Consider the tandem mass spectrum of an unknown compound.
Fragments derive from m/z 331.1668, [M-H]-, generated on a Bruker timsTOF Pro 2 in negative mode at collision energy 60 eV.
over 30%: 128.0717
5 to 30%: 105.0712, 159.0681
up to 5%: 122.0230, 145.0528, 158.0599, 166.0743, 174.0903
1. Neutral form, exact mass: 332.1736
2. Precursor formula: C18H23N2O4-
3. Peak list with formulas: 166.0743 C8H10N2O2-; 128.0717 C6H10NO2-; 105.0712 C8H9-
4. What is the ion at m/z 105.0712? C8H9-
5. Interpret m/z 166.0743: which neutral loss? C10H13O2
6. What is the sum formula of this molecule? C18H24N2O4
7. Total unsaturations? 8
8. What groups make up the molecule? carboxylic acid; amide; benzene ring; piperidine
9. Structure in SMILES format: Cc1ccc(C)c(C(=O)N(C)CC(=O)N2CCC(C(=O)O)CC2)c1
